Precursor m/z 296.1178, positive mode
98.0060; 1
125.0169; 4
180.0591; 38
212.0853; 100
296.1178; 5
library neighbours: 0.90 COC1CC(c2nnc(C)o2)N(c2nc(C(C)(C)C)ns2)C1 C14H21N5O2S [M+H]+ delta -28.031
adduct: [M+H]+
formula: C12H17N5O2S
fragments: 212.0853 C9H14N3OS+, 180.0591 C8H10N3S+, 125.0169 C5H5N2S+
smiles: CCc1nsc(N2CC(OC)CC2c2nnc(C)o2)n1
instrument: Orbitrap ID-X
collision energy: 30% (normalized)
